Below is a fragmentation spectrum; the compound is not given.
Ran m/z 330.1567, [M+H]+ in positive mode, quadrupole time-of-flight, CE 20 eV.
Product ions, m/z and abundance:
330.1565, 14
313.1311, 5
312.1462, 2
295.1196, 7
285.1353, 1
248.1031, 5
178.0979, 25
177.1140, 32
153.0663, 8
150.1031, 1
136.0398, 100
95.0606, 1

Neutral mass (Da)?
329.1488
Ion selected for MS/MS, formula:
C16H20N5O3+
Annotated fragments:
313.1311 C16H17N4O3+, 295.1196 C16H15N4O2+, 248.1031 C12H14N3O3+, 178.0979 C9H12N3O+, 177.1140 C9H13N4+, 153.0663 C7H9N2O2+, 136.0398 C7H6NO2+
Formula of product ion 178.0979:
C9H12N3O+
What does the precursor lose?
H3N (ammonia) to 313.1311
Proposed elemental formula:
C16H19N5O3
Compute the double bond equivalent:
10
Which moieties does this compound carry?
amide; lactam; methoxy; pyridine; pyrazole
Canonical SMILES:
COc1ncccc1C(=O)NC1CCC(=O)NC1c1ccnn1C
